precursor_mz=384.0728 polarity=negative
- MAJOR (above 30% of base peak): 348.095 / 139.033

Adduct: [M+Cl]-
Formula: C15H19N5OS2
Fragments: 348.095 C15H18N5OS2-; 139.033 C6H7N2S-
Smiles: O=C(Nc1nc(C2CC2)cs1)NC1CCN(c2nccs2)CC1
Instrument: Orbitrap ID-X
Collision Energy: NCE 15/20/60 merged
